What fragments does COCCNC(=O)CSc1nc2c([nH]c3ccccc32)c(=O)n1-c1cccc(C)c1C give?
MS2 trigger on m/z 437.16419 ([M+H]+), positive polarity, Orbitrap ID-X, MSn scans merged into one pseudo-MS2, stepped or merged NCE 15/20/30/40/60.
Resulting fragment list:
ions <- data.frame(mz = c(116.04936, 143.06023, 160.07540, 171.05514, 189.06568, 199.05005, 362.09514, 437.16368),
  intensity = c(10, 13, 10, 69, 21, 24, 100, 9),
  ann = c(NA, NA, NA, NA, NA, NA, "C20H16N3O2S+", "C23H25N4O3S+"))
